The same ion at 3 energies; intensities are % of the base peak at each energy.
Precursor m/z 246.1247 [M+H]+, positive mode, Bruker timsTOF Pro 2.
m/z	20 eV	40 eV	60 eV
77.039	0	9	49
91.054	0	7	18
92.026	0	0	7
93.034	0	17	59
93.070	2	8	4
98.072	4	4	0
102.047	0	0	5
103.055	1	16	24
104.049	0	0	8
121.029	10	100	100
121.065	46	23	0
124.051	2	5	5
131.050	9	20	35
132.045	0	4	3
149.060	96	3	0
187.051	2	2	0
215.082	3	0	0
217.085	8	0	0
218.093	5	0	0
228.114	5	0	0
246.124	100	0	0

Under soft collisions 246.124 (C13H16N3O2+) leads; under hard collisions 121.029 (C7H5O2+) leads.
FRAGMENTS: 149.060 C9H9O2+, 131.050 C9H7O+, 121.065 C8H9O+, 121.029 C7H5O2+, 103.055 C8H7+, 93.034 C6H5O+, 91.054 C7H7+, 77.039 C6H5+
FORMULA: C13H15N3O2
SMILES: CCOc1ccccc1C(=O)Nc1cnn(C)c1
